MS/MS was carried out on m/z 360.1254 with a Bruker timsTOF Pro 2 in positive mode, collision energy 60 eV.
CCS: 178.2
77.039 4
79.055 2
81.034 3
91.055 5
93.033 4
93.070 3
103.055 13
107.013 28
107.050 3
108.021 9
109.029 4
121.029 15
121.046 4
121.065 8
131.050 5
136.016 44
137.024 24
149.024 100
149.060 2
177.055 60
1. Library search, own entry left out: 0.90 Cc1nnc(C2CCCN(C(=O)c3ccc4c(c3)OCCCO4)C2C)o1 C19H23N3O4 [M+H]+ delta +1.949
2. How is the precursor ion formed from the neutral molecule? [M+H]+
3. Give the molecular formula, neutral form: C19H18FNO5
4. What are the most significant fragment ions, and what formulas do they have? 137.024 C7H5O3+; 121.065 C8H9O+; 108.021 C6H4O2+; 107.013 C6H3O2+; 77.039 C6H5+
5. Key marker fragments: 77.039 = phenyl
6. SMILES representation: O=C(NCC(C(=O)O)c1ccc(F)cc1)c1cccc2c1OCCCO2
7. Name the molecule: 3-[(3,4-dihydro-2H-1,5-benzodioxepin-6-yl)formamido]-2-(4-fluorophenyl)propanoic acid
